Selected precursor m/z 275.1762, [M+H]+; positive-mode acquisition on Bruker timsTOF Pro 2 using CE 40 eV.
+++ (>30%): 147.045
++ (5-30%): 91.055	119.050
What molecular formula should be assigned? C16H22N2O2
Identify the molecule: 1-[1-(2,3-dihydro-1-benzofuran-5-carbonyl)piperidin-3-yl]ethan-1-amine
Predicted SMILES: CC(N)C1CCCN(C(=O)c2ccc3c(c2)CCO3)C1
